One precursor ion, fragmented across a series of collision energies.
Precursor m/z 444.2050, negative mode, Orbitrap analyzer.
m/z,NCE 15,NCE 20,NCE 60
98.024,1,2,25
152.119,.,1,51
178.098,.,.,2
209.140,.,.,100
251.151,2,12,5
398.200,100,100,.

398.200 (C21H25FN5O2-) rules the low-energy spectrum, and 209.140 (C10H17N4O-) rules the high-energy one.
1. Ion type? [M+HCOO]-
2. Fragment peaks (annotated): 398.200 C21H25FN5O2-, 251.151 C12H19N4O2-, 209.140 C10H17N4O-, 152.119 C8H14N3-, 98.024 C4H4NO2-
3. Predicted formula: C21H26FN5O2
4. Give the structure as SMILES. C(C)(=O)NC(Cc1c[nH]c2cc(F)ccc12)C(=O)Nc1cc(CC(C)(C)C)[nH]n1
5. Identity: N-[3-(2,2-dimethylpropyl)-1H-pyrazol-5-yl]-2-acetamido-3-(6-fluoro-1H-indol-3-yl)propanamide
